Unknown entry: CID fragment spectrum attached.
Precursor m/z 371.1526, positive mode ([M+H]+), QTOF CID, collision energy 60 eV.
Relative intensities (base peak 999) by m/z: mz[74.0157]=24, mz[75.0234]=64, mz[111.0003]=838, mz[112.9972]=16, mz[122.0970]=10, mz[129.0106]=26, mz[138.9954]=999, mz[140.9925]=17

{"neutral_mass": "370.1448", "precursor_ion": "C21H24ClN2O2+", "formula": "C21H23ClN2O2", "groups": "amide, benzene ring, piperidine, aryl chloride", "smiles": "c1(NC(=O)C2CCN(C(=O)c3ccc(Cl)cc3)CC2)ccc(CC)cc1"}
